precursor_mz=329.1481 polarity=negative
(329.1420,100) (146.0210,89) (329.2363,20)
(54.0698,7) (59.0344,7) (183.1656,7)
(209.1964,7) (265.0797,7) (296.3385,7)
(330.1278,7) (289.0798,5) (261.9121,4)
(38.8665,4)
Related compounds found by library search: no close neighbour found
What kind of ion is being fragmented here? [M-H]-
Candidate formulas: C16H21F3N2O2 (-0.4 ppm), C10H23FN4O7 (+0.9 ppm), C12H27ClN2O6 (-1.2 ppm), C11H27FN4O2S2 (-1.7 ppm), C9H18F4N8O (+4.3 ppm); 43 CHNOPSFCl formulas within 10 ppm
Formula: C16H21F3N2O2
Which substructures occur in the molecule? amide; alcohol; pyridine; trifluoromethyl
Give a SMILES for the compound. CC(O)(CNC(=O)c1ccncc1C(F)(F)F)C1CCCCC1
Instrument: Bruker timsTOF Pro 2
CE: 20 eV
Collision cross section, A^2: 181.8
